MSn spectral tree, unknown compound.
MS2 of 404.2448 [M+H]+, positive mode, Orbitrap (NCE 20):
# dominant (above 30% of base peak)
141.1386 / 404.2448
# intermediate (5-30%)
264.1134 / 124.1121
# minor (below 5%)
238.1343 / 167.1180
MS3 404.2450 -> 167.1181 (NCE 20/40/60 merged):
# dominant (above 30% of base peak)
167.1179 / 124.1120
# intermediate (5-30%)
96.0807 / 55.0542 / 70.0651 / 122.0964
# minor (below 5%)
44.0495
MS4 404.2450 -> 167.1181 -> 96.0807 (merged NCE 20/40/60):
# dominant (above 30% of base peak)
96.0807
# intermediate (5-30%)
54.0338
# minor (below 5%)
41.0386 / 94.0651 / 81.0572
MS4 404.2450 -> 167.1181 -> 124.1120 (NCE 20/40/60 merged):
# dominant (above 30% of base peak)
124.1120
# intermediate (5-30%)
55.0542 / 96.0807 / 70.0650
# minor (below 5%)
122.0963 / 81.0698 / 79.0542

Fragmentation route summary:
C24H30N5O+ -(C15H15N3)-> C9H15N2O+ -(C3H5NO)-> C6H10N+
C24H30N5O+ -(C15H15N3)-> C9H15N2O+ -(CHNO)-> C8H14N+
1. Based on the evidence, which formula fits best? C24H29N5O
2. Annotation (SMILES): c12ccccc1ncn2Cc1cccc(CNC(=O)NC2CCN3CCCC3C2)c1
